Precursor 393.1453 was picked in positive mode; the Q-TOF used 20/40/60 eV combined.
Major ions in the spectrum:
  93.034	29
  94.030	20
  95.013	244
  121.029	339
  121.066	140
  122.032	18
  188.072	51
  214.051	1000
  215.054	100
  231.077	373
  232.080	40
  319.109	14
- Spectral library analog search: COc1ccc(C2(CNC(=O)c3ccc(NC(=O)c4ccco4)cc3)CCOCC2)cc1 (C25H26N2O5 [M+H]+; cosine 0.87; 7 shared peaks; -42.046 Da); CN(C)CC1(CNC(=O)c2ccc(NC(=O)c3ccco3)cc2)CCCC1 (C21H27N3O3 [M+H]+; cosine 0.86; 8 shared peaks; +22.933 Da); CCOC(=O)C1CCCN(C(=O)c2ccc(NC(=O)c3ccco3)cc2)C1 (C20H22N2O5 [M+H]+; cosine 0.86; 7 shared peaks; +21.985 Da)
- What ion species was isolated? [M+H]+
- Deduce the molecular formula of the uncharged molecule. C22H20N2O5
- What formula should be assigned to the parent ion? C22H21N2O5+
- Which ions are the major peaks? 231.077 C12H11N2O3+, 214.051 C12H8NO3+, 188.072 C11H10NO2+, 121.066 C8H9O+, 95.013 C5H3O2+
- Deduced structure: COC(=O)CC(NC(=O)c1ccc(NC(=O)c2ccco2)cc1)c1ccccc1
- Proper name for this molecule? methyl 3-{[4-(furan-2-amido)phenyl]formamido}-3-phenylpropanoate
